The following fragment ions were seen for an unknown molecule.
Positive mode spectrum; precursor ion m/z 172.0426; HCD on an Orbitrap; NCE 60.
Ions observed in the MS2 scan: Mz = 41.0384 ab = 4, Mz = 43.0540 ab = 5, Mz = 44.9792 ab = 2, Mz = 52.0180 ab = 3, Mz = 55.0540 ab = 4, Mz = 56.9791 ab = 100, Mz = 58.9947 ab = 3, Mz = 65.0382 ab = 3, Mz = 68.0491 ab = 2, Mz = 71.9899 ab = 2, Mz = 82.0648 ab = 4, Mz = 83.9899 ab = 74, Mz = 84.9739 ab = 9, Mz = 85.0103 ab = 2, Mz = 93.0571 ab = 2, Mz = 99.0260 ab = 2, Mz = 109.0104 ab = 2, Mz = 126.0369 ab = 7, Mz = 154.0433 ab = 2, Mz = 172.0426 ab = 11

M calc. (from [M+H]+): 172.0426 - 1.0073 = 171.0353 Da
We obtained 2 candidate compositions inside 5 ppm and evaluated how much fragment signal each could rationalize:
C7H9NO2S -0.4 ppm, 99%
C5H3F2N5 -1.9 ppm, 3%
m/z 83.9899: C3H2NS+ (C7H9NO2S); unassigned (C5H3F2N5).
Most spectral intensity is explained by C7H9NO2S; it sits at -0.4 ppm with RDBE 4.
Proposed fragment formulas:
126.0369 C6H8NS+, loss of formic acid (or H2O + CO) (CH2O2)
83.9899 C3H2NS+, loss of C4H8O2
43.0540 C3H7+, loss of C4H3NO2S
41.0384 C3H5+, loss of C4H5NO2S
For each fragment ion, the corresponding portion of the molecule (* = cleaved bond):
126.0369 *c1csc(C(C)C)n1
83.9899 *c1csc(*)n1
We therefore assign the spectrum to CC(C)c1nc(C(=O)O)cs1, a compound of formula C7H9NO2S.
